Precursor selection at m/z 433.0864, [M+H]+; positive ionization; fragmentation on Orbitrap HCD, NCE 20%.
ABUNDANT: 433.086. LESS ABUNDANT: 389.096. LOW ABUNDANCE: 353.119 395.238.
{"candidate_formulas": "C23H14ClFN4O2 (+0.4 ppm), C24H18ClN2O2P (-0.7 ppm), C11H17ClF3N8O3P (-2.5 ppm), C16H11ClF2N10O (+4.0 ppm); 163 CHNOPSFCl formulas within 5 ppm", "formula": "C23H14ClFN4O2", "groups": "ketone, benzene ring, pyrimidine, aryl fluoride, aryl chloride", "smiles": "O=C(Cn1c(=O)n2nc(-c3cccc(F)c3)nc2c2ccccc21)c1cccc(Cl)c1"}
